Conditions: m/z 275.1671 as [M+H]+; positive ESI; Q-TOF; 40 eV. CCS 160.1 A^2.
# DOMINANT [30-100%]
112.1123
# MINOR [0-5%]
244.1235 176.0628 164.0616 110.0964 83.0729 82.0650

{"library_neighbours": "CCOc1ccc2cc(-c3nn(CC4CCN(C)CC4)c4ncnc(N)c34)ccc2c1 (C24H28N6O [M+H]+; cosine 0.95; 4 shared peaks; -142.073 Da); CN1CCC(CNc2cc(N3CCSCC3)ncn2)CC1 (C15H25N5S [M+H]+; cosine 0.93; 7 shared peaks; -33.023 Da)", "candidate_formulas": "C15H19FN4 (+1.6 ppm), C9H21F3N4O2 (-6.7 ppm), C10H22N6OS (+8.2 ppm); 7 CHNOPSFCl formulas within 10 ppm", "formula": "C15H19FN4", "precursor_ion": "C15H20FN4+", "fragments": "164.0616 C8H7FN3+, 112.1123 C7H14N+, 83.0729 C5H9N+", "name": "5-fluoro-N-[(1-methylpiperidin-4-yl)methyl]quinazolin-4-amine", "smiles": "C1CC(CNc2ncnc3cccc(F)c23)CCN1C"}
